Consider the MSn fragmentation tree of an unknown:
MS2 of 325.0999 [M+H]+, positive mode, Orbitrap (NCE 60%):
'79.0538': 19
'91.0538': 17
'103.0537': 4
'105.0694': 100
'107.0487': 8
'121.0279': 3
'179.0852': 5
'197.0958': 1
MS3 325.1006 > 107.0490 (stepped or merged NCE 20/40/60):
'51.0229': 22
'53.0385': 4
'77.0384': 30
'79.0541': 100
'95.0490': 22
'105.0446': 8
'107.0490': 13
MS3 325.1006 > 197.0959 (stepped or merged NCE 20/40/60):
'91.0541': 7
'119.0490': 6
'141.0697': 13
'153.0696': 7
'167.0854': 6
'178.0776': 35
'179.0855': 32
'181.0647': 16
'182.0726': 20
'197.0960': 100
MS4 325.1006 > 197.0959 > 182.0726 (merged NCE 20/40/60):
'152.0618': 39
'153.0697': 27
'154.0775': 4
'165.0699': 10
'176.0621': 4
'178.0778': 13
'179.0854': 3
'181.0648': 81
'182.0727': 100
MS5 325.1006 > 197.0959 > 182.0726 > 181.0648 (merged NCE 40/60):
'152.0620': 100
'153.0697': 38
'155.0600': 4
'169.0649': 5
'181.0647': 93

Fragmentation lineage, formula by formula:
C18H17N2O2S+ -(C11H10N2OS)-> C7H7O+
C18H17N2O2S+ -(C4H4N2OS)-> C14H13O+ -(CH3)-> C13H10O+ -(H)-> C13H9O+
1. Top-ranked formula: C18H16N2O2S
2. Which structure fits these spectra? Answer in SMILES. C(COc1ccccc1C(=O)Nc1nccs1)c1ccccc1
